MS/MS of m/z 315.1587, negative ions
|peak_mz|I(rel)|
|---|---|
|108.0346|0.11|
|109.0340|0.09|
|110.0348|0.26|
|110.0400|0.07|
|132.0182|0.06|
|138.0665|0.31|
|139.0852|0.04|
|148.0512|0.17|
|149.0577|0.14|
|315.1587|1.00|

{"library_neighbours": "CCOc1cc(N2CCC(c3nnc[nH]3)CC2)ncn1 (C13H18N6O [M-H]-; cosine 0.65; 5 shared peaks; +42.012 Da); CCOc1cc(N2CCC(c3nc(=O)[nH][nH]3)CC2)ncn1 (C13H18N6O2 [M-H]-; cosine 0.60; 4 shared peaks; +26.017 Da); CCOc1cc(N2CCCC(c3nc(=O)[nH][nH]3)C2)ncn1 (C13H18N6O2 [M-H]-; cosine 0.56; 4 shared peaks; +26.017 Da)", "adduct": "[M-H]-", "neutral_mass": "316.1648", "formula": "C15H20N6O2", "fragments": "108.0346 C5H4N2O-", "smiles": "CCOc1cc(NC2CCC(=O)NC2c2cnn(C)c2)ncn1", "instrument": "Bruker timsTOF Pro 2", "collision_energy": "stepped 20/40/60 eV", "ccs": "179.7"}
